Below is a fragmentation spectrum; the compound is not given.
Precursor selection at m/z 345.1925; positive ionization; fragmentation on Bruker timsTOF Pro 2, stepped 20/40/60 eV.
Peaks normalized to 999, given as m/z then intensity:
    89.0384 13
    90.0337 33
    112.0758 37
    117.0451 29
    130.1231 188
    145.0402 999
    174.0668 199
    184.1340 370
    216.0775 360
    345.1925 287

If [M+H]+ is correct, the neutral compound is 345.1925 - 1.0073 = 344.1852 Da.
Entry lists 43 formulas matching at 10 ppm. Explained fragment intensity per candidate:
C18H24N4O3 +1.1 ppm, 100%
C16H21FN8 -6.1 ppm, 67%
C14H20N10O +8.9 ppm, 100%
Explained-intensity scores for C18H24N4O3 and C14H20N10O are indistinguishable; the molecular formula is C18H24N4O3 (+1.1 ppm, RDBE 9).
Main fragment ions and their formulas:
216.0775 C11H10N3O2+, loss of C7H15NO
184.1340 C10H18NO2+, loss of C8H7N3O
174.0668 C9H8N3O+, loss of C9H17NO2
145.0402 C8H5N2O+, loss of C10H20N2O2
130.1231 C7H16NO+, loss of C11H9N3O2
112.0758 C6H10NO+, loss of C12H15N3O2
Fragment-to-structure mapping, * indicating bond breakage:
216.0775 *C(=O)CCNC(=O)c1[nH]nc2ccccc12
184.1340 *CCC(=O)N(CC)CC1CCOC1
174.0668 *CNC(=O)c1[nH]nc2ccccc12
145.0402 *C(=O)c1[nH]nc2ccccc12
All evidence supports C18H24N4O3 with the connectivity CCN(CC1CCOC1)C(=O)CCNC(=O)c1[nH]nc2ccccc12.
